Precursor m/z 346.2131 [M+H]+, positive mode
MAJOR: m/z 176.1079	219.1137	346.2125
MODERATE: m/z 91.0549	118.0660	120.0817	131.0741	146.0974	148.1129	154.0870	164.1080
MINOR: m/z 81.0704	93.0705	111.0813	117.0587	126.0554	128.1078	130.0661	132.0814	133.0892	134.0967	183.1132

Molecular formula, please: C19H27N3O3
Fragment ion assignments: 219.1137 C12H15N2O2+, 176.1079 C11H14NO+, 164.1080 C10H14NO+, 154.0870 C8H12NO2+, 148.1129 C10H14N+, 146.0974 C10H12N+, 120.0817 C8H10N+, 118.0660 C8H8N+
Functional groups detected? aniline nitrogen; urea; benzene ring; morpholine; pyrrolidine
Assigned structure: O=C(NCc1ccccc1N1CCOCC1)N1CCC2(CCOC2)C1
What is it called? N-{[2-(morpholin-4-yl)phenyl]methyl}-2-oxa-7-azaspiro[4.4]nonane-7-carboxamide
Which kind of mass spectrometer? Bruker timsTOF Pro 2
Energy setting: 20/40/60 eV combined
Collision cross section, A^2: 185.1
